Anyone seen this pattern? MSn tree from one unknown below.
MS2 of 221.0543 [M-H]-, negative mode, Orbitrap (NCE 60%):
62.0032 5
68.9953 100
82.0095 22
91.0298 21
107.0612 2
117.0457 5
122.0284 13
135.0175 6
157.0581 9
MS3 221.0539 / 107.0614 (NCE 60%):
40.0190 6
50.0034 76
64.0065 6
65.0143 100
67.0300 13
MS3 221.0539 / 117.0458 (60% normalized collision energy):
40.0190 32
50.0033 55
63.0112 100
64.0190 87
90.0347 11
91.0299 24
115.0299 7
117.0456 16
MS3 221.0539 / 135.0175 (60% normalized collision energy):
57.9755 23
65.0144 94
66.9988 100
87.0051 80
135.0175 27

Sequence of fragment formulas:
C8H8F3N2O2-, minus C2HF3O2 gives C6H7N2-
C8H8F3N2O2-, minus CH3F3O2 gives C7H5N2-
C8H8F3N2O2-, minus C4H6O2 gives C4H2F3N2-
Formula	C8H9F3N2O2
Smiles	CCC(C(=O)O)n1ccc(C(F)(F)F)n1
